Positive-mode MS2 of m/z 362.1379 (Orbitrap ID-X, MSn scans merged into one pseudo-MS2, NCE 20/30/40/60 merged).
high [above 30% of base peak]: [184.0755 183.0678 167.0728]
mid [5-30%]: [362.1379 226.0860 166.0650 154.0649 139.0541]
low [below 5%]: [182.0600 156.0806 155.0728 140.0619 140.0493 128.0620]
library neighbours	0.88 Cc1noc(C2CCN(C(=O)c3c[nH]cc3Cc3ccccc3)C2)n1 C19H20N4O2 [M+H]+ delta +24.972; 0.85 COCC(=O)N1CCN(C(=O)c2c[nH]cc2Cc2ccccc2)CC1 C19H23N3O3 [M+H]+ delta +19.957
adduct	[M+H]+
neutral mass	361.1314
formula	C22H19NO4
class	Benzenoids > Benzene and substituted derivatives > Diphenylmethanes
groups	ester; benzene ring; pyridine
name	bisacodyl
smiles	CC(=O)Oc1ccc(C(c2ccc(OC(C)=O)cc2)c2ccccn2)cc1
